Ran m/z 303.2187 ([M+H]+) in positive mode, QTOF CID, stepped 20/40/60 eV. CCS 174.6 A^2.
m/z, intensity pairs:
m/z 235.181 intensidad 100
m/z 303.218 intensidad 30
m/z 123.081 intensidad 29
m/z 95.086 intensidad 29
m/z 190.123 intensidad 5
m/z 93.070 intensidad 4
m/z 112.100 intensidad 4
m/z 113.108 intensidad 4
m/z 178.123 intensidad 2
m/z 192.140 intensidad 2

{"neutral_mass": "302.2107", "formula": "C17H26N4O", "rdbe": "7", "smiles": "[nH]1ccnc1C1CN(C(=O)C2=CCCCCC2)CCN1CC"}
